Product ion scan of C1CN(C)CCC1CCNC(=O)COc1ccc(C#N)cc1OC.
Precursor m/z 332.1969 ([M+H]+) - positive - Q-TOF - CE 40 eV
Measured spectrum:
strong (>30%): 98.0971 [C6H12N+] 112.1127 [C7H14N+] 126.1281 [C8H16N+]
medium (5-30%): 96.0816 [C6H10N+] 110.0972 [C7H12N+] 123.1042 [C8H13N+] 124.1126 [C8H14N+] 147.0321 [C8H5NO2+] 162.0554 [C9H8NO2+] 169.1341 [C9H17N2O+] 183.1498 [C10H19N2O+] 332.1981 [C18H26N3O3+]
weak (<5%): 70.0659 [C4H8N+] 84.0813 [C5H10N+] 122.0970 [C8H12N+] 141.1390 [C8H17N2+]
CCS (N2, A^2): 175.4
